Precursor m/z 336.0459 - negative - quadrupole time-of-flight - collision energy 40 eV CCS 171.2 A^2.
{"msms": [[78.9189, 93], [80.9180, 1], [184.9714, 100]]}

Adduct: [M-H]-
Formula: C13H16BrN5O
Fragments: 184.9714 C6H6BrN2-; 78.9189 Br-
Diagnostic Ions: 78.9189 = bromide
Rdbe: 8
Smiles: Cc1nc(NC(=O)NCCc2ccnn2C)ccc1Br
